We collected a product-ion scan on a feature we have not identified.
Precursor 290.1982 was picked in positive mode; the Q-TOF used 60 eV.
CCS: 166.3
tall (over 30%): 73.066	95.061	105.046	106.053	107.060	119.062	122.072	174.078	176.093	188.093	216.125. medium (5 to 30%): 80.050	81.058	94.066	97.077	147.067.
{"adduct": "[M+H]+", "formula": "C15H23N5O", "smiles": "COC(C)Cn1c(-c2cccn2C)nnc1N1CCCC1"}
